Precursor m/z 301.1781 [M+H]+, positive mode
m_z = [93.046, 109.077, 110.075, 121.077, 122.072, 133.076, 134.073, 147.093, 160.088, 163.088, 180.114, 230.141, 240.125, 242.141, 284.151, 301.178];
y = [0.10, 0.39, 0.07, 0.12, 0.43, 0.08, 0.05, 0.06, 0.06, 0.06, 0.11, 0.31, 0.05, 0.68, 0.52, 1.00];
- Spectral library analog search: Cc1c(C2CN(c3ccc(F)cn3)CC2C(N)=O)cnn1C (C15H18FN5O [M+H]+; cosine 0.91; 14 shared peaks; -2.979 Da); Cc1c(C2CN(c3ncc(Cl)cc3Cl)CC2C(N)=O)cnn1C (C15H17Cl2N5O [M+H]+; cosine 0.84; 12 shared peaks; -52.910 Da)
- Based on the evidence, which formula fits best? C15H20N6O
- Top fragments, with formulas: 284.151 C15H18N5O+; 242.141 C13H16N5+; 230.141 C12H16N5+; 122.072 C6H8N3+; 109.077 C6H9N2+
- Neutral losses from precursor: H3N (ammonia) to 284.151
- Translate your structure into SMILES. Cc1cnc(N2CC(C(N)=O)C(c3cnn(C)c3C)C2)nc1
- Which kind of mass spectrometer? Bruker timsTOF Pro 2
- Collision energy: stepped 20/40/60 eV
- CCS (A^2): 173.9
